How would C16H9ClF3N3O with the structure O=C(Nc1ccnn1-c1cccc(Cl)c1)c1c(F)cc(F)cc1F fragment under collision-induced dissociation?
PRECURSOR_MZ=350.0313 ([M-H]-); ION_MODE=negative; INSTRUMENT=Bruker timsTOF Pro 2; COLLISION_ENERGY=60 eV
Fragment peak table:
90.999:14[C6F-] 111.005:100[C6HF2-] 131.012:20[C6H2F3-]
